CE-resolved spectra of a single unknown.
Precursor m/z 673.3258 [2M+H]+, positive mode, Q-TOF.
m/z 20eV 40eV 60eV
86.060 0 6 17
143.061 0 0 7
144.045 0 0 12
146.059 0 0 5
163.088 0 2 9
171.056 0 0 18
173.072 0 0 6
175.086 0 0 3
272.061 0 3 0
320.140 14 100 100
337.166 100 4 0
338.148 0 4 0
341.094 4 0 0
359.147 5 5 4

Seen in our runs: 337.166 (C19H21N4O2+) tops the low-energy scan, 320.140 (C19H18N3O2+) tops the high-energy scan.
Which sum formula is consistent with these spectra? C19H20N4O2
Putative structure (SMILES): Cc1ccccc1Cc1nnc(CNc2cc(C(N)=O)ccc2C)o1
